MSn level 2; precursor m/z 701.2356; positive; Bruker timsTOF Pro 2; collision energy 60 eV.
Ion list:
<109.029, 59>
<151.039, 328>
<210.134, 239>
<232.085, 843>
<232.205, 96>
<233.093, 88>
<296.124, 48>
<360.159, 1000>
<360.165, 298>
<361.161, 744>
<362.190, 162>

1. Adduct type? [2M+Na]+
2. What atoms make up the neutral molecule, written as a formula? C17H22ClNO4
3. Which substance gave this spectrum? 3-{4-[(2-chlorophenyl)methyl]piperidin-1-yl}-2-methoxy-2-methyl-3-oxopropanoic acid
4. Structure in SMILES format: COC(C)(C(=O)O)C(=O)N1CCC(Cc2ccccc2Cl)CC1
